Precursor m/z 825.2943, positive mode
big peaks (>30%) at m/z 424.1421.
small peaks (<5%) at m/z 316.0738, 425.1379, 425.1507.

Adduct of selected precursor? [2M+Na]+. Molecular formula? C19H23N5O3S. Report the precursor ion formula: C38H46N10NaO6S2+. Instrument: Bruker timsTOF Pro 2. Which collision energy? stepped 20/40/60 eV. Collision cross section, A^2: 257.9.
